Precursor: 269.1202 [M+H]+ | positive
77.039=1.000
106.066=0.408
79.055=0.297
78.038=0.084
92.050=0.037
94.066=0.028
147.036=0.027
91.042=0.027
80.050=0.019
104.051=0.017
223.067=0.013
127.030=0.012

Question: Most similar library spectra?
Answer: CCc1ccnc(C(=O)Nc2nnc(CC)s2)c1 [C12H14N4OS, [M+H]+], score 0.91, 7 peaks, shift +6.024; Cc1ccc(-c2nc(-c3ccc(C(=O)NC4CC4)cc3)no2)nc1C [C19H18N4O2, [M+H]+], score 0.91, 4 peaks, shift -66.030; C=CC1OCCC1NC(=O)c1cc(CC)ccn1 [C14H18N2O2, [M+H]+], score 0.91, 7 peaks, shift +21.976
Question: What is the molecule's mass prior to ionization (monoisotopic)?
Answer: 268.1124
Question: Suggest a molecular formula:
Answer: C15H13FN4
Question: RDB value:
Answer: 11
Question: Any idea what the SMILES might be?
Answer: Cc1cncc(CNc2ncnc3c(F)cccc23)c1
Question: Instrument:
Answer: Bruker timsTOF Pro 2
Question: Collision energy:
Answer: 60 eV
Question: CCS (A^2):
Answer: 164.4
